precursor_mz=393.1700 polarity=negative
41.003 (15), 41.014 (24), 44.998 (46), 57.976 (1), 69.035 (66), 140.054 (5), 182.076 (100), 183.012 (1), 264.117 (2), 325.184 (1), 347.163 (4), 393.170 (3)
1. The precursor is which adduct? [M+HCOO]-
2. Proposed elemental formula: C16H24N6OS
3. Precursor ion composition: C17H25N6O3S-
4. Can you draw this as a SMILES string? Cn1ncnc1C1(O)CCN(c2nc(C3CCCCC3)ns2)CC1
5. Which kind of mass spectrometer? Orbitrap ID-X, MSn scans merged into one pseudo-MS2
6. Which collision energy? NCE 15/20/40/60 merged
